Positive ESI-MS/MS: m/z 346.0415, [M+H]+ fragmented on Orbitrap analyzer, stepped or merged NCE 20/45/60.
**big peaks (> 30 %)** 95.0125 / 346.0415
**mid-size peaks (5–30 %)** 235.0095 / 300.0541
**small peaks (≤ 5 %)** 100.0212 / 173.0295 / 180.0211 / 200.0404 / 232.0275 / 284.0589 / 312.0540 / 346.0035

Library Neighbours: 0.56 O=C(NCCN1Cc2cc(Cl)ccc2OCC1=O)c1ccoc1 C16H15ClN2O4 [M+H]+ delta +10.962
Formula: C16H12ClN3O2S
Fragments: 300.0541 C15H11ClN3O2+, 235.0095 C11H8ClN2S+, 95.0125 C5H3O2+
Smiles: c12nn(-c3cccc(Cl)c3)c(NC(=O)c3ccco3)c1CSC2
